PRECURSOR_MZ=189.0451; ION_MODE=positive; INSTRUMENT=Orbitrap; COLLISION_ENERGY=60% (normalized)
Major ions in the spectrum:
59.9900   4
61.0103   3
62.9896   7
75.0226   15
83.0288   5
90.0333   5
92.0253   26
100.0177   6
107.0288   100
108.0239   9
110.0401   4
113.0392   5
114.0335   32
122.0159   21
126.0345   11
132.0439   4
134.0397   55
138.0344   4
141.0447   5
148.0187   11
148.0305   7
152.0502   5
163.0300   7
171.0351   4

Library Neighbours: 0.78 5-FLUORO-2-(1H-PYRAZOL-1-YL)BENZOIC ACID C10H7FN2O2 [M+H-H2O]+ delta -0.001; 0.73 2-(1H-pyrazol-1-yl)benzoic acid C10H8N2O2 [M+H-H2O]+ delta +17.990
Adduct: [M+H-H2O]+
Formula: C10H7FN2O2
Fragments: 122.0159 C7H3FO+, 107.0288 C7H4F+, 92.0253 C6H4O+
Smiles: O=C(O)c1c(F)cccc1-n1cccn1
